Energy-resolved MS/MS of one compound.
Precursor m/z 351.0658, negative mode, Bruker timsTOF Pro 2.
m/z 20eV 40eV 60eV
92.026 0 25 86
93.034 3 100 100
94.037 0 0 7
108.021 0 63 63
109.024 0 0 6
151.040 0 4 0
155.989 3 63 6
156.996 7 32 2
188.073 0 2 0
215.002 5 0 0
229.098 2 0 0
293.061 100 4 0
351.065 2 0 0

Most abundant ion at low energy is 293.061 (C13H13N2O4S-); at high energy it is 93.034 (C6H5O-).
1. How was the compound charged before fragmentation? [M-H]-
2. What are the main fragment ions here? 293.061 C13H13N2O4S-, 156.996 C6H5O3S-, 155.989 C6H4O3S-, 93.034 C6H5O-, 92.026 C6H4O-
3. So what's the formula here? C15H16N2O6S
4. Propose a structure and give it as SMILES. Cc1noc(C2CC2)c1NS(=O)(=O)c1ccc(OCC(=O)O)cc1
5. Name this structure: 2-{4-[(5-cyclopropyl-3-methyl-1,2-oxazol-4-yl)sulfamoyl]phenoxy}acetic acid
